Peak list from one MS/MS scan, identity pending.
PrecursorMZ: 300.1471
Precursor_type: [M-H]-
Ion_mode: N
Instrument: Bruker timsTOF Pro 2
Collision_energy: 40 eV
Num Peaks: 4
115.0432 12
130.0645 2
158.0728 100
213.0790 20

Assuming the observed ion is [M-H]-, M is 300.1471 + 1.0073 = 301.1544 Da.
23 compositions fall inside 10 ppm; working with C15H19N5O2 (+1.7 ppm; RDBE 9).
Product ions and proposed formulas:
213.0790 C11H9N4O-, loss of morpholine (C4H9NO)
158.0728 C9H8N3-, loss of C6H10N2O2
Likely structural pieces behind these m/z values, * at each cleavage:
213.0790 *C(=O)NCCc1nc(-c2ccccc2)n[nH]1
158.0728 *Cc1nc(-c2ccccc2)n[nH]1
Structure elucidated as O=C(NCCc1nc(-c2ccccc2)n[nH]1)N1CCOCC1; its formula is C15H19N5O2.
